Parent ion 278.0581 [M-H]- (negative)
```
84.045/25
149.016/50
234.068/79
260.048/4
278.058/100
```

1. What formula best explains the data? C14H14ClNO3
2. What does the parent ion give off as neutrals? H2O (water) to 260.048; CO2 (carbon dioxide) to 234.068
3. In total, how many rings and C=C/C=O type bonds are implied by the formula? 8
4. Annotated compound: 2-[(4-chloro-2,3-dihydro-1H-inden-1-yl)carbamoyl]cyclopropane-1-carboxylic acid
5. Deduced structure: C1(NC(=O)C2CC2C(=O)O)CCc2c(Cl)cccc21
6. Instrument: Orbitrap ID-X
7. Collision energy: NCE 20
